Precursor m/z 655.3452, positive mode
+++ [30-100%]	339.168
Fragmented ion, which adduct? [2M+Na]+. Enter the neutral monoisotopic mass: 316.1787. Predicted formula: C18H24N2O3. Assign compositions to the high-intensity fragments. 339.168 C18H24N2NaO3+. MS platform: Bruker timsTOF Pro 2. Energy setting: stepped 20/40/60 eV. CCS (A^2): 260.9.
